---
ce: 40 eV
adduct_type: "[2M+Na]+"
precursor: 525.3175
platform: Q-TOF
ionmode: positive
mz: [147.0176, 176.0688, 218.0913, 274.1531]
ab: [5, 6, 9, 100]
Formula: C13H21N3O2
Precursor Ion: C26H42N6NaO4+
Rdbe: 5
Smiles: CC(C)(C)c1noc(CCC(=O)N2CCCC2)n1
